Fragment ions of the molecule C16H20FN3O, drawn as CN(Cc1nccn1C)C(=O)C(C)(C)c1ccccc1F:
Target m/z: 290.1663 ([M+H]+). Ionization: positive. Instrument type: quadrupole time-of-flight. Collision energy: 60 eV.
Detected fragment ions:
strong (>30%): 109.0451
medium (5-30%): 83.0297 95.0607
weak (<5%): 91.0547 115.0549 137.0764
